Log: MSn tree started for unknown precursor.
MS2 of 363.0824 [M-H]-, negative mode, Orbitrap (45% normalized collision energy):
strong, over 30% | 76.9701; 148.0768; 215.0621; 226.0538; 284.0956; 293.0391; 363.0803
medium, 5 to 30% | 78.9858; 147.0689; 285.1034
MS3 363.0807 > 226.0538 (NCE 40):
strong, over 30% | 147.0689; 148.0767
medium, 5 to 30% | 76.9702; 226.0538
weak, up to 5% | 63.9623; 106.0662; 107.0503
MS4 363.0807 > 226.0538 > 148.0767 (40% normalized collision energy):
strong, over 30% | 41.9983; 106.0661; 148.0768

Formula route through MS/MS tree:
C17H16FN2O4S- -(C7H4FNO)-> C10H12NO3S- -(CH2O2S)-> C9H10NO-
Which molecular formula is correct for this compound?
C17H17FN2O4S
What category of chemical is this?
Benzoxazines / Benzoxazinones
SMILES:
CC1(C)Oc2cc(NS(C)(=O)=O)ccc2N(c2ccc(F)cc2)C1=O
